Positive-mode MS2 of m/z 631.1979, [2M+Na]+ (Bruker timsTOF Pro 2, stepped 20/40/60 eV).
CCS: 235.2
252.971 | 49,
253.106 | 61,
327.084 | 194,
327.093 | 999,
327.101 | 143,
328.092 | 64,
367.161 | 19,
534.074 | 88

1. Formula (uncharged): C13H15F3N2O3
